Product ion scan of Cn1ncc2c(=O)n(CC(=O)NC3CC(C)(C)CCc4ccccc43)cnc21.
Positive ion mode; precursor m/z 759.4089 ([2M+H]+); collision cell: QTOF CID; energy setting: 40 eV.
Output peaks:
>30%	173.132 [C13H17+] 191.058 [C8H7N4O2+]
5-30%	208.088 115.050 117.072 208.083 [C8H10N5O2+] 208.077
Ion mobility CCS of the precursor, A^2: 272.5
